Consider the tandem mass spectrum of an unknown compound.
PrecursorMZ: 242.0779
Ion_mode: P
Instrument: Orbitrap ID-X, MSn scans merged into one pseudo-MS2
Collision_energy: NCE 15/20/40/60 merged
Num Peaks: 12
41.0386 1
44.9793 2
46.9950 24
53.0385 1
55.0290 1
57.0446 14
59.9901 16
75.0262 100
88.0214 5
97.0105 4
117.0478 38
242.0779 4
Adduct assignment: [M+H]+
Deduce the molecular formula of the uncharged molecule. C10H15N3S2
Please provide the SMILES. CCSC1=NCN(Cc2cccs2)CN1
